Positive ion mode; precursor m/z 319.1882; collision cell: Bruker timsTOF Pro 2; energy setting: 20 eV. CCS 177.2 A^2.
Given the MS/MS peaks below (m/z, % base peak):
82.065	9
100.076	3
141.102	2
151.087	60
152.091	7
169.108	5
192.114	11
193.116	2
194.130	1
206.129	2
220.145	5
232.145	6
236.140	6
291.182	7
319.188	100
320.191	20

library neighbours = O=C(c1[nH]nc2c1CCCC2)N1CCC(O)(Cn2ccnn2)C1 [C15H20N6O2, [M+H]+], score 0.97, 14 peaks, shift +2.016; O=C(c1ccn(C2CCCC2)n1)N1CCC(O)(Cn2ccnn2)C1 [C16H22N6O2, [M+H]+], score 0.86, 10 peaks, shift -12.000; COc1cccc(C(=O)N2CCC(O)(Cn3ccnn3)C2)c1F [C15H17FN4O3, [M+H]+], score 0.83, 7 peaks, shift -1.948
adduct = [M+H]+
formula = C15H22N6O2
name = 1-(3-tert-butyl-1H-pyrazole-5-carbonyl)-3-[(1H-1,2,3-triazol-1-yl)methyl]pyrrolidin-3-ol
smiles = CC(C)(C)c1cc(C(=O)N2CCC(O)(Cn3ccnn3)C2)[nH]n1
